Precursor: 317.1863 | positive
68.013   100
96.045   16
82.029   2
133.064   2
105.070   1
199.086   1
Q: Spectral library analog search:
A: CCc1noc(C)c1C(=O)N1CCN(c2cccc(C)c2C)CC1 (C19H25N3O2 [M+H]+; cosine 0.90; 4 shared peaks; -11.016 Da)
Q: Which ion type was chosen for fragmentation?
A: [M+H]+
Q: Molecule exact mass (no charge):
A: 316.1787
Q: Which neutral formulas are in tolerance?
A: C10H26ClFN6O2 (+0.1 ppm), C18H24N2O3 (+1.0 ppm), C16H26F2N2S (+1.7 ppm), C14H28F3O2P (+3.5 ppm); 24 CHNOPSFCl formulas within 10 ppm
Q: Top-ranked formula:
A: C18H24N2O3
Q: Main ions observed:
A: 96.045 C5H6NO+
Q: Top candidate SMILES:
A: CCc1noc(C)c1C(=O)Nc1cc(C(C)(C)C)ccc1OC
Q: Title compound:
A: N-(5-tert-butyl-2-methoxyphenyl)-3-ethyl-5-methyl-1,2-oxazole-4-carboxamide
Q: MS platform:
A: Bruker timsTOF Pro 2
Q: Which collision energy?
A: 60 eV
Q: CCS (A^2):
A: 180.3
